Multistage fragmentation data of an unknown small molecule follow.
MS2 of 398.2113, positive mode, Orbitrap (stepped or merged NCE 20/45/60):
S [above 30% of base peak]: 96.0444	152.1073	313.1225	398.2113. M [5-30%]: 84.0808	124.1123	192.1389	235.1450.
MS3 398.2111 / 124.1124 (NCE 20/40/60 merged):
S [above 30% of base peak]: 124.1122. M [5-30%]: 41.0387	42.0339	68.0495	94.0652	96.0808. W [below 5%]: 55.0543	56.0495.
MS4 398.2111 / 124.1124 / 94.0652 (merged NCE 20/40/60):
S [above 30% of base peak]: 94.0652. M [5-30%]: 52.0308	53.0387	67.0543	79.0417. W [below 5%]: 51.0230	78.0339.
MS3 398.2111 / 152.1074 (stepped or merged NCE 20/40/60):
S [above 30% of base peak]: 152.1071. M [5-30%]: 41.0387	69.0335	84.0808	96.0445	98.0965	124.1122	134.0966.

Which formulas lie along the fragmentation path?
C19H32N3O4S+, minus C11H18N2O4S gives C8H14N+, minus C2H6 gives C6H8N+
C19H32N3O4S+, minus C10H18N2O3S gives C9H14NO+
Adduct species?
[M+H]+
Assigned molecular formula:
C19H31N3O4S
SMILES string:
CC(C)C1C(=O)N(S(C)(=O)=O)C2CCN(C(=O)C=CCN3CCCCC3)C12
